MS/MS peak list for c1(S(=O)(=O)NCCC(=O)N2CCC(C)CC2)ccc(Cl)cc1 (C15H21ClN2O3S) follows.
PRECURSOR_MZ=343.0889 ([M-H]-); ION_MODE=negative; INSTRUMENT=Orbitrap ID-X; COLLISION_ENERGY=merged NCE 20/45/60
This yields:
Ion m/z	343.0888	189.9726	140.1073	126.0109	41.0028	174.9617	307.0673	301.0775
int	100	53	22	10	6	5	3	3
